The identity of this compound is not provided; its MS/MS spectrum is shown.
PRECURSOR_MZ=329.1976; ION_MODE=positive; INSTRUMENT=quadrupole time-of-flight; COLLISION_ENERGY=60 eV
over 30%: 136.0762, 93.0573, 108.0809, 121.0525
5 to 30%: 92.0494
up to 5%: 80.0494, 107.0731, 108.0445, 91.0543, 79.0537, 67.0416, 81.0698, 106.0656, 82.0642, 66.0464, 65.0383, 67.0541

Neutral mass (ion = [M+H]+): 329.1976 - 1.0073 = 328.1903 Da.
31 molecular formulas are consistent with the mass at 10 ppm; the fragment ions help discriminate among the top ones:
C11H24N10S -0.9 ppm, 100%
C18H24N4O2 +1.2 ppm, 100%
C13H25ClN8 +3.8 ppm, 100%
C16H23F3N4 +8.7 ppm, 100%
C14H20N10 +9.4 ppm, 100%
Spectrum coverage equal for C18H24N4O2 and C14H20N10. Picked C18H24N4O2, +1.2 ppm, RDBE 9.
Consistent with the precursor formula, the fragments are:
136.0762 C8H10NO+, loss of C10H15N3O
108.0809 C7H10N+, loss of C11H15N3O2
93.0573 C6H7N+, loss of C12H18N3O2
92.0494 C6H6N+, loss of C12H19N3O2
80.0494 C5H6N+, loss of C13H19N3O2
Match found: C18H24N4O2 / CCc1c(C(=O)N2CC3CCCC3(c3nc(C)no3)C2)ccn1C
